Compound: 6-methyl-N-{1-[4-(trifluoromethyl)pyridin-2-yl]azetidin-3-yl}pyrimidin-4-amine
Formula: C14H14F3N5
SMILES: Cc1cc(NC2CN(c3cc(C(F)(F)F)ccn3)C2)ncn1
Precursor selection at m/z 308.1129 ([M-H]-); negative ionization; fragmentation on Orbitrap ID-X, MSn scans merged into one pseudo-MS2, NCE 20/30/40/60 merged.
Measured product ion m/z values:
BEGIN PEAKS
40.019, 10% = C2H2N-;
64.019, 8% = C4H2N-;
68.025, 6%;
68.996, 20% = CF3-;
81.046, 7% = C4H5N2-;
107.061, 43% = C6H7N2-;
108.057, 80% = C5H6N3-;
115.030, 26% = C7H3N2-;
122.072, 9% = C6H8N3-;
134.022, 11%;
134.072, 58% = C7H8N3-;
145.021, 7%;
155.042, 8% = C7H5F2N2-;
161.033, 100% = C6H4F3N2-;
175.049, 38% = C7H6F3N2-;
185.033, 78% = C8H4F3N2-;
248.093, 7% = C14H10N5-;
268.100, 13% = C14H11FN5-;
288.107, 12% = C14H12F2N5-;
308.113, 51% = C14H13F3N5-
END PEAKS
